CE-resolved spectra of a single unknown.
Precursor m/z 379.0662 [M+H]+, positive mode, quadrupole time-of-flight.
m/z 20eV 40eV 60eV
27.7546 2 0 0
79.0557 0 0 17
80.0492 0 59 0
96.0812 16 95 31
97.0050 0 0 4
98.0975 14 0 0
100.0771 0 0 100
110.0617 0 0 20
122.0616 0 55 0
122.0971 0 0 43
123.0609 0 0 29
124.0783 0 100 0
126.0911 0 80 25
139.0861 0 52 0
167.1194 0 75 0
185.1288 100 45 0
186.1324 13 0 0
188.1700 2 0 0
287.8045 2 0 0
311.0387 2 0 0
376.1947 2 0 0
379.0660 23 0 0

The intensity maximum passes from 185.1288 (C9H17N2O2+) at low energy to 100.0771 (C5H10NO+) at high energy.
1. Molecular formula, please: C15H20Cl2N2O3S
2. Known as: 2-{1-[2-(2,5-dichlorobenzenesulfinyl)ethyl]-3-hydroxypiperidin-3-yl}acetamide
3. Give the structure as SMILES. NC(=O)CC1(O)CCCN(CCS(=O)c2cc(Cl)ccc2Cl)C1
